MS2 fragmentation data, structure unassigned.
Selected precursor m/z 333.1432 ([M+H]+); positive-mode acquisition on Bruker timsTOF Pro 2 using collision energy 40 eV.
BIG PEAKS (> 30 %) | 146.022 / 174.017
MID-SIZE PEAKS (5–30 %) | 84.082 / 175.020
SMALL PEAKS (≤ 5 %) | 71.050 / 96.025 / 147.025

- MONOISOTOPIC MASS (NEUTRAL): 332.1348
- What's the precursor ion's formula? C15H20F3N2O3+
- Candidate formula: C15H19F3N2O3
- double_bond_equivalents: 6
- Putative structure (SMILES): COCC1CN(C(=O)c2cccnc2C(F)(F)F)CC(C)(C)O1
